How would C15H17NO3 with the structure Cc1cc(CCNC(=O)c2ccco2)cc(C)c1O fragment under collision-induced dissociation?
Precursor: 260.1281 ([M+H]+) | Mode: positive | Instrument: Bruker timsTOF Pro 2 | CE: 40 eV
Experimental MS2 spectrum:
77.040 : 156 = C6H5+ | 79.055 : 189 = C6H7+ | 91.055 : 521 = C7H7+ | 93.071 : 197 = C7H9+ | 95.013 : 135 = C5H3O2+ |
103.055 : 101 = C8H7+ | 105.070 : 878 = C8H9+ | 115.055 : 120 = C9H7+ | 116.062 : 312 = C9H8+ | 119.086 : 163 = C9H11+ |
121.102 : 459 = C9H13+ | 129.070 : 112 = C10H9+ | 131.086 : 360 = C10H11+ | 134.073 : 156 = C9H10O+ | 147.081 : 86 = C10H11O+ |
149.097 : 1000 = C10H13O+
